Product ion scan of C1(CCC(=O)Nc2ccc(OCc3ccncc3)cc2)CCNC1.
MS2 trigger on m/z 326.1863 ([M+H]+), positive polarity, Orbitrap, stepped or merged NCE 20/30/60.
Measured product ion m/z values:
80.0492 : 0.04 = C5H6N+, 82.0648 : 1.00 = C5H8N+, 93.0570 : 0.69 = C6H7N+, 94.0650 : 0.11 = C6H8N+,
109.0520 : 0.07 = C6H7NO+, 126.0912 : 0.89 = C7H12NO+, 201.1022 : 0.29 = C12H13N2O+, 326.1864 : 0.53 = C19H24N3O2+
